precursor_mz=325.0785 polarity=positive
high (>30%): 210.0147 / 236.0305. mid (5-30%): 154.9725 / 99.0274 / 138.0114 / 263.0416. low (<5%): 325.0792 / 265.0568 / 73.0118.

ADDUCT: [M+H]+
CANDIDATE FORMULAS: C7H13ClF4N6O2 (-3.8 ppm), C15H17ClN2O2S (+4.0 ppm), C10H11F3N4O5 (+9.5 ppm); 93 CHNOPSFCl formulas within 10 ppm
FORMULA: C15H17ClN2O2S
SMILES: COCC(=O)NC(C)c1sc(-c2ccc(Cl)cc2)nc1C
INSTRUMENT: Bruker timsTOF Pro 2
COLLISION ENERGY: 40 eV
